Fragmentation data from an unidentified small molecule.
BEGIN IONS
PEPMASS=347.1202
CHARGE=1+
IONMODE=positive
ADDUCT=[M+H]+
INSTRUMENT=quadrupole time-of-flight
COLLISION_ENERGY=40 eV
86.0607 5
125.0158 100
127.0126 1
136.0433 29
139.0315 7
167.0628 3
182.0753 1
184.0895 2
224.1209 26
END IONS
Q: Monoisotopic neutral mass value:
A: 346.1118
Q: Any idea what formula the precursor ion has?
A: C15H24ClN2O3S+
Q: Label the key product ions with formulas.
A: 224.1209 C13H19ClN+, 167.0628 C10H12Cl+, 139.0315 C8H8Cl+, 136.0433 C4H10NO2S+, 125.0158 C7H6Cl+, 86.0607 C4H8NO+
Q: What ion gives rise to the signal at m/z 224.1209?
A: C13H19ClN+
Q: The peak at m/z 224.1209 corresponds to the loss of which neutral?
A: C2H5NO3S
Q: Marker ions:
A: 125.0158 = chlorobenzyl
Q: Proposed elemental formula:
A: C15H23ClN2O3S
Q: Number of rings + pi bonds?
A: 5
Q: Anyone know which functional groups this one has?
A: amide; sulfonamide; benzene ring; aryl chloride
Q: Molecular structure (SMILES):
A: CC(C)(NS(C)(=O)=O)C(=O)NCC(C)(C)c1ccccc1Cl
